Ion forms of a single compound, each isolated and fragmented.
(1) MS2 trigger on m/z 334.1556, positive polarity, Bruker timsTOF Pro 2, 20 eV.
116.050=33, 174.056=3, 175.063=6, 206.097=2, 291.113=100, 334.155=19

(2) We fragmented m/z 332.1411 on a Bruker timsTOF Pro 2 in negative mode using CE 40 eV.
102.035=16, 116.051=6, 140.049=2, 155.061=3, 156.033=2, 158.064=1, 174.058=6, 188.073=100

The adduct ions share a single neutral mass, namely 333.1483 from 334.1556 as [M+H]+; 333.1484 from 332.1411 as [M-H]-.
Question: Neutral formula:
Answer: C20H19N3O2
Question: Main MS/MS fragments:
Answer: from the [M+H]+ precursor, 291.113 C18H15N2O2+, 175.063 C10H9NO2+, 116.050 C8H6N+
Question: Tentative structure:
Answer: CN1CC(C(=O)N(C)Cc2cccc(C#N)c2)c2ccccc2C1=O
